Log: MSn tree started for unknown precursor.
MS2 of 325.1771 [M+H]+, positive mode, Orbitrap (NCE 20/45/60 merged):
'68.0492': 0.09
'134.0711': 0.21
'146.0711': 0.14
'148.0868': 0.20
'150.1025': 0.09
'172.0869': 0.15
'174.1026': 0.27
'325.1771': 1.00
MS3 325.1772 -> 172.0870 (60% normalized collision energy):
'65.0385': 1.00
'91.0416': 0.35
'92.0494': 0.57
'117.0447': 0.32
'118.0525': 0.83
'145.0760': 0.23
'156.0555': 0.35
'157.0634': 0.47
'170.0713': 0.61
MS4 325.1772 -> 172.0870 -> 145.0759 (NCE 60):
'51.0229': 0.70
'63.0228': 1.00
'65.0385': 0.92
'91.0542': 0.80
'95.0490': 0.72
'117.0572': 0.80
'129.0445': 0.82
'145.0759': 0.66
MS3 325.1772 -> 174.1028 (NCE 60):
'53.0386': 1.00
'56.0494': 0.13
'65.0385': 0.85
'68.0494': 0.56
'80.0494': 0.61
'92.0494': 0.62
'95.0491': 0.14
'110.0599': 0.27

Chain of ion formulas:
C17H21N6O+ -(C7H11N3O)-> C10H10N3+ -(CHN)-> C9H9N2+
C17H21N6O+ -(C7H9N3O)-> C10H12N3+
1. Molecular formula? C17H20N6O
2. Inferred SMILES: C1(c2n[nH]c(C3CCC(CNc4cc(C)ncc4C#N)O3)n2)CC1
